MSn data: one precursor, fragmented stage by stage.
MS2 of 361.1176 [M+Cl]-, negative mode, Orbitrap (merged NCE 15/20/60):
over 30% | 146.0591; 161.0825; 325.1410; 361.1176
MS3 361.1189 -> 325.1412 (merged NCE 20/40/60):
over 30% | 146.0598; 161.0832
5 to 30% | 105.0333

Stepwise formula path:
C16H18ClN6O2- -(ClH)-> C16H17N6O2-
- Which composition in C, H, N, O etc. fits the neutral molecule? C16H18N6O2
- Write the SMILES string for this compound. COc1ncccc1CNC(=O)Nc1cnc2c(c1)c(C)nn2C
